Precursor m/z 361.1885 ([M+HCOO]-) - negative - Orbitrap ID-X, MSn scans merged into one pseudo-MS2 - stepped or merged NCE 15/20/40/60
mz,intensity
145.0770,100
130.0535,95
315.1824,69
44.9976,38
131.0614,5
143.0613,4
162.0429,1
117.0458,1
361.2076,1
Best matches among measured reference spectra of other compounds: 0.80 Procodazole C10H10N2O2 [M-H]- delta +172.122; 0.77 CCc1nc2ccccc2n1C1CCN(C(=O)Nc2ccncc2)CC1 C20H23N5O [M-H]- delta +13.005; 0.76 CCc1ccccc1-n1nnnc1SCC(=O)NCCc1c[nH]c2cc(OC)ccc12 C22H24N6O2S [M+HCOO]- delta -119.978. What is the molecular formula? C17H24N4O2. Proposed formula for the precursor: C18H25N4O4-. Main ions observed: 315.1824 C17H23N4O2-, 145.0770 C9H9N2-, 143.0613 C9H7N2-, 131.0614 C8H7N2-, 130.0535 C8H6N2-. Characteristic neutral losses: CH2O2 (formic acid from the adduct) to 315.1824. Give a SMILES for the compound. Cc1nc2ccccc2n1CC(=O)NCCCN1CCOCC1. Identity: 2-(2-methyl-1H-benzimidazol-1-yl)-N-[3-(4-morpholinyl)propyl]acetamide.
